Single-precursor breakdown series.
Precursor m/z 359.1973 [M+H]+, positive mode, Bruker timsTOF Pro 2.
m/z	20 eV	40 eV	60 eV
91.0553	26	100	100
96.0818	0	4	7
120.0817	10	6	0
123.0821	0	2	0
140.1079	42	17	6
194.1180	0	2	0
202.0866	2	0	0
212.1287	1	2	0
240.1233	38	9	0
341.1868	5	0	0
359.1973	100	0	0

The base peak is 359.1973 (C20H27N2O4+) when the collision energy is low and 91.0553 (C7H7+) when it is high.
Formula	C20H26N2O4
Smiles	O=C(O)CCC1CCCN(C(=O)C2CC(=O)N(Cc3ccccc3)C2)C1
